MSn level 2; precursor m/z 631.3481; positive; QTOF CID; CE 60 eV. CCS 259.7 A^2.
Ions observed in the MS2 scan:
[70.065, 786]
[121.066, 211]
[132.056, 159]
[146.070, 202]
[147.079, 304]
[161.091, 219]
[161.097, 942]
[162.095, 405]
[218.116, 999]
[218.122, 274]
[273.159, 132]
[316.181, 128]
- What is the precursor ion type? [2M+H]+
- What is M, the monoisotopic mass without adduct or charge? 315.1695
- Elemental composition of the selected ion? C32H43N10O4+
- Looking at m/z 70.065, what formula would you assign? C4H8N+
- Proposed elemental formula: C16H21N5O2
- Note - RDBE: 9
- Which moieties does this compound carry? amide, methoxy, benzene ring, pyrrolidine
- Elucidated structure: c1(C2CCCN2C(=O)Cn2nnnc2CC)ccc(OC)cc1
